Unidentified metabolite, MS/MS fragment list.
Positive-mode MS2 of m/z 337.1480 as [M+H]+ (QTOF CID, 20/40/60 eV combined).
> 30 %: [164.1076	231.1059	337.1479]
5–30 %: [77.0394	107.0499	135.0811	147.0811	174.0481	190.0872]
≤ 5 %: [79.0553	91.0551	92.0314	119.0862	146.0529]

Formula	C16H18F2N4O2
Smiles	CC1COc2ccccc2CN1C(=O)Nc1cnn(CC(F)F)c1
